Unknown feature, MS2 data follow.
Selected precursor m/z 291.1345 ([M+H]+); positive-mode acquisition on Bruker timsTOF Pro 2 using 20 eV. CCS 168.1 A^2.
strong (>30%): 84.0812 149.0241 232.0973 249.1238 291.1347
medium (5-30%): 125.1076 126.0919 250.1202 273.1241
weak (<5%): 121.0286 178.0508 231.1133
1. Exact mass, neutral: 290.1267
2. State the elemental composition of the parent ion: C15H19N2O4+
3. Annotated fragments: 273.1241 C15H17N2O3+; 249.1238 C13H17N2O3+; 232.0973 C13H14NO3+; 149.0241 C8H5O3+; 84.0812 C5H10N+
4. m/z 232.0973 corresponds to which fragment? C13H14NO3+
5. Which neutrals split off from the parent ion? H2O (water) to 273.1241, C2H2O (ketene) to 249.1238
6. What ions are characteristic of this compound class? 84.0812 = tetrahydropyridinium (piperidine type)
7. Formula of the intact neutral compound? C15H18N2O4
8. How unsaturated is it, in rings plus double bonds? 8
9. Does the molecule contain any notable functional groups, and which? carboxylic acid, amide, benzene ring, piperidine
10. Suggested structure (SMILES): CC(=O)NC1CCCN(C(=O)c2ccc(C(=O)O)cc2)C1
11. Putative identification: 4-(3-acetamidopiperidine-1-carbonyl)benzoic acid
